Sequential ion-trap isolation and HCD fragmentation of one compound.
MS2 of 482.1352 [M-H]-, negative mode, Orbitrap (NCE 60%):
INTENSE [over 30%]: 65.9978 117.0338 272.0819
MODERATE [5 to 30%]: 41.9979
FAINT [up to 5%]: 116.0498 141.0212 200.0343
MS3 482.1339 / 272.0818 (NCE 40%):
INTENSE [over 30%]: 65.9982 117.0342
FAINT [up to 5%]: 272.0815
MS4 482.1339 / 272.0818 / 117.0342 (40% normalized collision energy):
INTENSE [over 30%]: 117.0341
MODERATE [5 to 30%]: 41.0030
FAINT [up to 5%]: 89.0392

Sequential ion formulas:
C27H20N3O6-, minus C10H10O5 gives C17H10N3O-, minus C9H5N3 gives C8H5O-
1. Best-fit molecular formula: C27H21N3O6
2. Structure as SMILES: COC(=O)c1ccc(C(=O)OC)c(NC(=O)c2c(-c3ccccc3)c(-c3ccccc3)n[nH]c2=O)c1
